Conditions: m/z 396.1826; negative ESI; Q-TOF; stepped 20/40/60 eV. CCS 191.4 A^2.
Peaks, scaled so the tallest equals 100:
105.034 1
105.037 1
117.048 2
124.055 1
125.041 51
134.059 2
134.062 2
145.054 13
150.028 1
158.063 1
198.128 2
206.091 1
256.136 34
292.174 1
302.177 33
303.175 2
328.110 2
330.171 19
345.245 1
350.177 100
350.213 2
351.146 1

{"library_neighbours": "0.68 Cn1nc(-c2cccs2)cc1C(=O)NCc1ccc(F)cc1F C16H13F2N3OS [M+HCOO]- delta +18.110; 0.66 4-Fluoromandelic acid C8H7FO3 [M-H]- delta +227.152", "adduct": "[M+HCOO]-", "formula": "C19H26FNO4", "fragments": "350.177 C19H25FNO4-; 330.171 C19H24NO4-; 145.054 C9H7NO-; 125.041 C7H6FO-", "smiles": "CCOC1CC(NC(=O)COc2cc(C)ccc2F)C12CCOCC2"}
